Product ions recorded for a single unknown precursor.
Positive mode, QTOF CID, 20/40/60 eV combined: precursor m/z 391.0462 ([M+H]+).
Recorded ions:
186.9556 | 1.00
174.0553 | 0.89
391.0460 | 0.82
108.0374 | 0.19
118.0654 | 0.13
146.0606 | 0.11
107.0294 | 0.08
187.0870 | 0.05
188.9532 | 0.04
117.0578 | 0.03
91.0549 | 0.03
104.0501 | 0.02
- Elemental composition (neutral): C18H16BrFN2O2
- SMILES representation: CN(Cc1cc(Br)ccc1F)C(=O)c1ccc2c(c1)CCC(=O)N2
